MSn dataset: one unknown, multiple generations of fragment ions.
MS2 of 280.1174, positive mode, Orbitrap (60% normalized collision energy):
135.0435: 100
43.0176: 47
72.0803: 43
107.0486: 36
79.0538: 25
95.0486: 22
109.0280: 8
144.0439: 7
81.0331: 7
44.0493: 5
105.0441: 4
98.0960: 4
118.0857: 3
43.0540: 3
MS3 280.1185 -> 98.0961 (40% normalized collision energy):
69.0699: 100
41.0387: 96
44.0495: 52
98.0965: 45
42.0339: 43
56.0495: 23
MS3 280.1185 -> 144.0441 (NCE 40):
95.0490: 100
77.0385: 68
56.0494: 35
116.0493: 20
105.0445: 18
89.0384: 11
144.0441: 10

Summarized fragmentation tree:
C14H18NO5+ -(C8H6O5)-> C6H12N+
C14H18NO5+ -(C5H12O4)-> C9H6NO+
- How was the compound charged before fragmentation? [M+H]+
- Molecular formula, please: C14H17NO5
- Suggested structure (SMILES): CCCN(CC(=O)O)C(=O)C1COc2ccccc2O1
